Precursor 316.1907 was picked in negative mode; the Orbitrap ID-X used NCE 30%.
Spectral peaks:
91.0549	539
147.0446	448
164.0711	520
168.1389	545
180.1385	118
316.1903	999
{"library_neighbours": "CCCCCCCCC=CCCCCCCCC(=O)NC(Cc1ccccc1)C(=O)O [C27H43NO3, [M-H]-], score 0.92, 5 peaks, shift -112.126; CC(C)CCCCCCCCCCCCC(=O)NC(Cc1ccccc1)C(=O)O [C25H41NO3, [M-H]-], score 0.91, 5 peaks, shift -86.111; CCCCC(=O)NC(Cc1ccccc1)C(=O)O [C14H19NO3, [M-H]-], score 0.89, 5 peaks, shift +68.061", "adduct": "[M-H]-", "neutral_mass": "317.1991", "candidate_formulas": "C14H27F4NO2 (+0.6 ppm), C14H28ClN5O (-0.8 ppm), C9H25F2N7O3 (-2.3 ppm), C17H29F2NS (-2.8 ppm), C19H27NO3 (-3.5 ppm); 9 CHNOPSFCl formulas within 5 ppm", "formula": "C19H27NO3", "precursor_ion": "C19H26NO3-", "fragments": "180.1385 C11H18NO-; 168.1389 C10H18NO-; 164.0711 C9H10NO2-; 147.0446 C9H7O2-; 91.0549 C7H7-", "class": "Organic acids and derivatives > Carboxylic acids and derivatives > Amino acids, peptides, and analogues", "name": "nateglinide", "smiles": "CC(C)C1CCC(C(=O)NC(Cc2ccccc2)C(=O)O)CC1"}
